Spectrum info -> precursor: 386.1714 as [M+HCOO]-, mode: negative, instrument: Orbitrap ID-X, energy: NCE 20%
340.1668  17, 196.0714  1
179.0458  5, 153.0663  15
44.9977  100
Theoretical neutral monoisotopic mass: 341.1739. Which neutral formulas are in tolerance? C16H27ClF3NO (-0.4 ppm), C19H23N3O3 (-2.2 ppm), C11H25ClFN7O2 (-3.0 ppm), C17H22F3N3O (+5.0 ppm); 21 CHNOPSFCl formulas within 5 ppm. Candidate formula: C19H23N3O3. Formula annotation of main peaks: 340.1668 C19H22N3O3-, 179.0458 C8H7N2O3-, 153.0663 C7H9N2O2-. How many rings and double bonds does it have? 10. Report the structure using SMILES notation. c1coc(C(=O)NCCNC(=O)N2CCCC2Cc2ccccc2)c1. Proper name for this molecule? 2-benzyl-N-{2-[(furan-2-yl)formamido]ethyl}pyrrolidine-1-carboxamide.
